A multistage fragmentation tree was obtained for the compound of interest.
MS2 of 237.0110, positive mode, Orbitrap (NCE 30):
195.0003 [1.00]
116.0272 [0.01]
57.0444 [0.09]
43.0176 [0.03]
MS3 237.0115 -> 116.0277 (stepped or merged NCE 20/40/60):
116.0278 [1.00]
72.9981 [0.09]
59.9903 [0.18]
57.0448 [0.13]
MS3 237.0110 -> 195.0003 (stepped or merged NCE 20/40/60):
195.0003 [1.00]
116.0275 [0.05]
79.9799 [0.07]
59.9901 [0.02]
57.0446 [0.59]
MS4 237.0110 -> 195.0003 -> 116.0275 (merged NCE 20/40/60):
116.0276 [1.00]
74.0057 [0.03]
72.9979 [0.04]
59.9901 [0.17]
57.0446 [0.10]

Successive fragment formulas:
C5H9N4O3S2+ -(C2H3NO3S)-> C3H6N3S+
C5H9N4O3S2+ -(C2H2O)-> C3H7N4O2S2+ -(HNO2S)-> C3H6N3S+
Adduct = [M+H]+
Formula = C5H8N4O3S2
Name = methazolamide
Smiles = CC(=O)N=c1sc(S(N)(=O)=O)nn1C
